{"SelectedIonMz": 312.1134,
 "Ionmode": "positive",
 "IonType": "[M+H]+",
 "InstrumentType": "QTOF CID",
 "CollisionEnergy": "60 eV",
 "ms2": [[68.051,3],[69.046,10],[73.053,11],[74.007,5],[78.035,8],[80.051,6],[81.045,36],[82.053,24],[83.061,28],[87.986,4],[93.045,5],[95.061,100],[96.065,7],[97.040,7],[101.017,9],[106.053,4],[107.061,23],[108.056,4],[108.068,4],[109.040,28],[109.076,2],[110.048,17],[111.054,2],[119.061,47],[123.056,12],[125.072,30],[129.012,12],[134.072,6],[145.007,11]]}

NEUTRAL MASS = 311.1052
PRECURSOR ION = C12H18N5O3S+
FRAGMENTS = 129.012 C4H5N2OS+, 125.072 C6H9N2O+, 119.061 C7H7N2+, 107.061 C6H7N2+, 95.061 C5H7N2+, 83.061 C4H7N2+, 82.053 C4H6N2+, 81.045 C4H5N2+
FORMULA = C12H17N5O3S
RDBE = 7
GROUPS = methoxy; sulfonamide; pyrrolidine; imidazole
SMILES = COC1CC(c2ncc[nH]2)N(S(=O)(=O)c2cn(C)cn2)C1
